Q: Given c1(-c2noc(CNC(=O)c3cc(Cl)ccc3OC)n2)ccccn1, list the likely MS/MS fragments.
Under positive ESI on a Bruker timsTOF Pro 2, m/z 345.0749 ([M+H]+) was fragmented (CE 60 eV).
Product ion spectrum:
77.038 17
111.000 78
125.987 100
153.982 28
169.005 60
CCS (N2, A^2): 186.5
